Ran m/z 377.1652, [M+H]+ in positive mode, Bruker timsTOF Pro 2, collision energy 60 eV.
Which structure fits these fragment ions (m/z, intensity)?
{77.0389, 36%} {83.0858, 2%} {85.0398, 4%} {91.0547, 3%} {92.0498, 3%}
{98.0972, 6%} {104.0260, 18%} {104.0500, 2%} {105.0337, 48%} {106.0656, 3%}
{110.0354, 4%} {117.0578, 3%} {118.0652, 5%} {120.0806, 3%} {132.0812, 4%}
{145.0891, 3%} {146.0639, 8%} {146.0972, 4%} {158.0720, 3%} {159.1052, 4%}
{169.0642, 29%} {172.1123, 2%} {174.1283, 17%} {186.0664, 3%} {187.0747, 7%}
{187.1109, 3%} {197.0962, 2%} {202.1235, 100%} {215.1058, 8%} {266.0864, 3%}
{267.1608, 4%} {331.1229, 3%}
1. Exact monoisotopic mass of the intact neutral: 376.1569
2. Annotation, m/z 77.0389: C6H5+
3. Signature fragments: 105.0337 = benzoyl; 77.0389 = phenyl
4. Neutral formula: C18H24N4O3S
5. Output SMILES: CCn1nccc1NC(=O)c1ccc(S(=O)(=O)N2CCCCCC2)cc1
